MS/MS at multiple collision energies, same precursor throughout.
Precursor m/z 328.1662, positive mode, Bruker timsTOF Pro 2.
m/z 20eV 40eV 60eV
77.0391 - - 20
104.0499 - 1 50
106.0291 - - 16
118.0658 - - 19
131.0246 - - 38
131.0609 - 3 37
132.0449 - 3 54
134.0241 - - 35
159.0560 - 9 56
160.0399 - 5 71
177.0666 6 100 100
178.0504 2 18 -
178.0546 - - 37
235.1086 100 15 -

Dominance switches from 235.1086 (C12H15N2O3+) to 177.0666 (C9H9N2O2+) across the collision energy range.
Precursor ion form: [M+H]+. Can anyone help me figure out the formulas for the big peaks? 235.1086 C12H15N2O3+; 178.0546 C12H6N2+; 178.0504 C9H8NO3+; 177.0666 C9H9N2O2+; 160.0399 C9H6NO2+; 159.0560 C9H7N2O+; 134.0241 C7H4NO2+; 132.0449 C8H6NO+. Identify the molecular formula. C18H21N3O3. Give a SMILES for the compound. CC(CNc1ccccc1)NC(=O)c1coc2c1C(=O)NCCC2. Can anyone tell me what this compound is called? 4-oxo-N-[1-(phenylamino)propan-2-yl]-4H,5H,6H,7H,8H-furo[3,2-c]azepine-3-carboxamide.
